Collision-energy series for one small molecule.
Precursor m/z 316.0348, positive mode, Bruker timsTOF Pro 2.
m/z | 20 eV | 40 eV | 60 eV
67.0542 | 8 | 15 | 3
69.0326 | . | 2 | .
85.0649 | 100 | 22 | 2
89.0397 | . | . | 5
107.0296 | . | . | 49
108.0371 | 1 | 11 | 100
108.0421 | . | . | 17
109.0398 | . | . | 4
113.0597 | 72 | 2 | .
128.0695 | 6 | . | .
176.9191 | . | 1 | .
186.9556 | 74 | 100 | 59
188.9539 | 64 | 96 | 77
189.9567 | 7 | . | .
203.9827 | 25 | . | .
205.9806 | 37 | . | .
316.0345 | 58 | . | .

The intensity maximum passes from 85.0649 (C5H9O+) at low energy to 108.0371 (C7H5F+) at high energy.
Which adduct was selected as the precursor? [M+H]+. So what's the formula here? C13H15BrFNO2. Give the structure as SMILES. O=C(NCc1ccc(Br)c(F)c1)C1CCOCC1.
